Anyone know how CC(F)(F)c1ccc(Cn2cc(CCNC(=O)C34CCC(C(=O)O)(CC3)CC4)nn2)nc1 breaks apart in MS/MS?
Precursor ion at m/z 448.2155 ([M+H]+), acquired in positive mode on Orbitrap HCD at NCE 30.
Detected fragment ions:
153.0905 (82.6), 173.0884 (47.6), 223.1040 (100.0), 241.1149 (22.3)
